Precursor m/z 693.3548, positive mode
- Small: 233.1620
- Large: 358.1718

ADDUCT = [2M+Na]+
FORMULA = C15H24F3N3O2
NAME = 4-(2-cyclopentylacetyl)-N-(2,2,2-trifluoroethyl)-1,4-diazepane-1-carboxamide
SMILES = O=C(CC1CCCC1)N1CCCN(C(=O)NCC(F)(F)F)CC1
INSTRUMENT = Bruker timsTOF Pro 2
COLLISION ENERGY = 60 eV
CCS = 245.8
